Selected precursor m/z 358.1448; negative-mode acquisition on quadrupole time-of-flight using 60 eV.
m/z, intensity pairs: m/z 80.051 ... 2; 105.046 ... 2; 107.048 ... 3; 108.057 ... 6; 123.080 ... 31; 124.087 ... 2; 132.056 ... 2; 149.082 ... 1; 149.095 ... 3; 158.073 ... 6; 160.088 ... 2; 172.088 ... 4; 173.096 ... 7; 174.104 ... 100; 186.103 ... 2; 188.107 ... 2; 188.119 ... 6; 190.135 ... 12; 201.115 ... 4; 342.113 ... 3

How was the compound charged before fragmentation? [M-H]-. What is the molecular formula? C18H22ClN5O. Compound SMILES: [nH]1nc(C(C)C)nc1C1CN(C(=O)c2ccncc2Cl)CC1C1CC1.
